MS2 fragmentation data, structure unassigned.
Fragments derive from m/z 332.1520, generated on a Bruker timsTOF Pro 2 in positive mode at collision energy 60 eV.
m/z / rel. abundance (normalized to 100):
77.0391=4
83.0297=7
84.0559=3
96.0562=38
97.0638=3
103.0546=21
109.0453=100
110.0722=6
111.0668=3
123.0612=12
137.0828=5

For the [M+H]+ case the neutral comes to 332.1520 - 1.0073 = 331.1447 Da.
Formula: C16H18FN5O2, +0.8 ppm, RDBE 10 (one of 42 candidates at 10 ppm).
Sub-formulas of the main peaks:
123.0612 C8H8F+, loss of C8H11N5O2
111.0668 C4H7N4+, loss of C12H12FNO2
109.0453 C7H6F+, loss of C9H13N5O2; fluorobenzyl
103.0546 C8H7+, loss of C8H12FN5O2
96.0562 C4H6N3+, loss of C12H13FN2O2
77.0391 C6H5+, loss of C10H14FN5O2; phenyl
For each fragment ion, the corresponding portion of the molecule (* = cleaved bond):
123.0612 *CCc1ccc(F)cc1
109.0453 *Cc1ccc(F)cc1
103.0546 *CCc1ccc(*)cc1
77.0391 *c1ccc(*)cc1
Spectrum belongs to 7-[3-(4-fluorophenyl)propanoyl]-3-methyl-5H,6H,7H,8H-[1,2,4]triazolo[4,3-a]pyrazine-6-carboxamide (C16H18FN5O2); structure given as Cc1nnc2n1CC(C(N)=O)N(C(=O)CCc1ccc(F)cc1)C2.
